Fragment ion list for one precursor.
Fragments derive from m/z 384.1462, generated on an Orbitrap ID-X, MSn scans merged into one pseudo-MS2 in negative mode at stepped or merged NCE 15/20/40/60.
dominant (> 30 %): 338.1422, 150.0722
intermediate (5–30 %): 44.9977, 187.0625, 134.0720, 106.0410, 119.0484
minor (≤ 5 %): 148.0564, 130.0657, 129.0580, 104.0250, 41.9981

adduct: [M+HCOO]-
formula: C18H18FN5O
smiles: Cn1cc(-c2nn(C)cc2C(=O)Nc2ccc(F)c(C3CC3)c2)cn1
